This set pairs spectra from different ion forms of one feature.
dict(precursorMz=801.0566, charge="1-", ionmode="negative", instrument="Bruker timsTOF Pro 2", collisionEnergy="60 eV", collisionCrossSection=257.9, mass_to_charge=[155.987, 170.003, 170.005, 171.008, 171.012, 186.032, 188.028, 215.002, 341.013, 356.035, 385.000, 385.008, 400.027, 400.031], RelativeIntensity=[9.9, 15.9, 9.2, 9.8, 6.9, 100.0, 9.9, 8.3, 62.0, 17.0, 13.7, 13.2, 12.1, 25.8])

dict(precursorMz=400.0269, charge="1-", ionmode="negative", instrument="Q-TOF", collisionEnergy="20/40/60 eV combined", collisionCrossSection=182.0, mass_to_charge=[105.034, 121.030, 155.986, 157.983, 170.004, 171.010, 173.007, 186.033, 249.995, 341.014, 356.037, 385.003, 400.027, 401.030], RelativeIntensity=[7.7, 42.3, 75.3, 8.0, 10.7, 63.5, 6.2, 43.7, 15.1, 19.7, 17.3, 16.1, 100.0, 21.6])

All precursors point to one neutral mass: 401.0319 from 801.0566 as [2M-H]-, 401.0342 from 400.0269 as [M-H]-.
Which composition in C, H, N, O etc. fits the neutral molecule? C16H16ClNO7S
Annotate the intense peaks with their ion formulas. from the [M-H]- precursor, 385.003 C15H12ClNO7S-, 356.037 C15H15ClNO5S-, 341.014 C14H12ClNO5S-, 186.033 C8H9ClNO2-, 121.030 C7H5O2-
Write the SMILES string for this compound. COc1cc(OC)c(NS(=O)(=O)c2cc(C(=O)O)ccc2OC)cc1Cl
